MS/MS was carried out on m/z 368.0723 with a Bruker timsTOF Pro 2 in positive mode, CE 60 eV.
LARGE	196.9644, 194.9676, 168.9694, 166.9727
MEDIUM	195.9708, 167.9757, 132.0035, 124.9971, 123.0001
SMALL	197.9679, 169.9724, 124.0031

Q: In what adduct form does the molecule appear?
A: [M+H]+
Q: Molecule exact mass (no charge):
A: 367.0645
Q: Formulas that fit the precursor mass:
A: C17H18ClNO4S (+1.4 ppm), C20H11F2NO4 (-1.6 ppm), C18H14ClN5S (-2.2 ppm), C17H11FN5O2P (+4.3 ppm), C12H18FN3O5S2 (-5.9 ppm); 136 CHNOPSFCl formulas within 10 ppm
Q: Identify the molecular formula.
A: C17H18ClNO4S
Q: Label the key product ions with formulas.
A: 194.9676 C9H4ClOS+, 166.9727 C8H4ClS+, 132.0035 C8H4S+
Q: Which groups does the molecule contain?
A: carboxylic acid, amide, benzene ring, thiophene, aryl chloride
Q: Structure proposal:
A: c1ccc2sc(C(=O)N(CCC(=O)O)C3CCOCC3)c(Cl)c2c1
Q: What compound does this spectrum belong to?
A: 3-[1-(3-chloro-1-benzothiophen-2-yl)-N-(oxan-4-yl)formamido]propanoic acid
